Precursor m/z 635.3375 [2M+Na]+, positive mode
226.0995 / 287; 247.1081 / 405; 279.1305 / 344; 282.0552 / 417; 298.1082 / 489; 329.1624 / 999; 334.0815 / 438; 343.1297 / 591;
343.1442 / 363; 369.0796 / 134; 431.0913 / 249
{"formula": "C17H23FN2O2", "instrument": "Bruker timsTOF Pro 2", "collision_energy": "stepped 20/40/60 eV", "ccs": "234.1"}
